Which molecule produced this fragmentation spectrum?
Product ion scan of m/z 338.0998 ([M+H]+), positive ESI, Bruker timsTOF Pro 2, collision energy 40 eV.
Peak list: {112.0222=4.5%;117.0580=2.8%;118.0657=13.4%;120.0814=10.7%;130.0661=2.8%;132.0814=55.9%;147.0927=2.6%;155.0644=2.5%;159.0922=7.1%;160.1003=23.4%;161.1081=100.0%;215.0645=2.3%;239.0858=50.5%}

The [M+H]+ assignment implies a neutral mass of 338.0998 - 1.0073 = 337.0925 Da.
Tolerance 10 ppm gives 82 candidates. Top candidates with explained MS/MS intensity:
C7H12F5N7O3 +1.0 ppm, 100%
C11H16FN3O8 +1.1 ppm, 100%
C13H13F2N7S +1.2 ppm, 100%
C15H19N3O2S2 +1.9 ppm, 100%
C10H11F4N7O2 +4.4 ppm, 100%
C15H19N3O2S2 or C7H12F5N7O3? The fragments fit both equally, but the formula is C15H19N3O2S2 (+1.9 ppm, RDBE 8).
Here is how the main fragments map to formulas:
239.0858 C11H15N2O2S+, loss of C4H5NS
161.1081 C10H13N2+, loss of C5H7NO2S2
160.1003 C10H12N2+, loss of C5H8NO2S2
159.0922 C10H11N2+, loss of C5H9NO2S2
132.0814 C9H10N+, loss of C6H10N2O2S2
120.0814 C8H10N+, loss of C7H10N2O2S2
118.0657 C8H8N+, loss of C7H12N2O2S2
Fragmentation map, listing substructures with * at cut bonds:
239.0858 *CN1CCN(S(C)(=O)=O)c2ccccc2C1
161.1081 *CN1CCN(*)c2ccccc2C1
160.1003 *CN1CCN(*)c2ccccc2C1
159.0922 *CN1CCN(*)c2ccccc2C1
Record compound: 1-methanesulfonyl-4-[2-(1,2-thiazol-5-yl)ethyl]-2,3,4,5-tetrahydro-1H-1,4-benzodiazepine [C15H19N3O2S2] CS(=O)(=O)N1CCN(CCc2ccns2)Cc2ccccc21
